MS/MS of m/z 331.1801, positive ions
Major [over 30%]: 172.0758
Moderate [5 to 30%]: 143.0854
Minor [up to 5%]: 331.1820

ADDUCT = [M+H-H2O]+
NEUTRAL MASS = 348.1838
FORMULA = C22H24N2O2
FRAGMENTS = 172.0758 C11H10NO+; 143.0854 C11H11+
GROUPS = amide; alcohol; benzene ring; indole
SMILES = C(C)n1cc(C(=O)NCC2(C(O)c3ccccc3)CC2)c2ccccc21
INSTRUMENT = Orbitrap ID-X
COLLISION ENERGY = NCE 30%
